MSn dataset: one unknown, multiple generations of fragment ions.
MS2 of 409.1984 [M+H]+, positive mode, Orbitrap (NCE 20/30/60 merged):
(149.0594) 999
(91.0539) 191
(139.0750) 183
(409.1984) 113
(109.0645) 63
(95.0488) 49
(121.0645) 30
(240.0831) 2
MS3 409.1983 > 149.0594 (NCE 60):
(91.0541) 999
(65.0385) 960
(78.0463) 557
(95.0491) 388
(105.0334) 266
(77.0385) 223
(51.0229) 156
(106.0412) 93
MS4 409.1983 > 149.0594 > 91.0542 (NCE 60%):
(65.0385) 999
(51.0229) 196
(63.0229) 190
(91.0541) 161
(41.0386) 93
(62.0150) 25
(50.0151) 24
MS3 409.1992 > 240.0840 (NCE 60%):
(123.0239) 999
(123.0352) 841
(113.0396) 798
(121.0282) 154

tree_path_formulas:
C21H25N6O3+ -(C12H16N6O)-> C9H9O2+ -(C2H2O2)-> C7H7+
So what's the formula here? C21H24N6O3. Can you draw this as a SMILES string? COc1cc(C(=O)N2CCN(C(=O)c3nc4nc(C)cc(C)n4n3)CC2)ccc1C.
